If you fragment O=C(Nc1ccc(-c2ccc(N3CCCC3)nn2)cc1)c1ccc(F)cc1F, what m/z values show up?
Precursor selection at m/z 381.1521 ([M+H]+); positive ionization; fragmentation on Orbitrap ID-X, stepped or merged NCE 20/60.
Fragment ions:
STRONG (30-100%): 141.014 [C7H3F2O+]	381.152 [C21H19F2N4O+]
MEDIUM (5-30%): 146.060	173.071	240.137	285.084
WEAK (0-5%): 70.065 [C4H8N+]	242.129
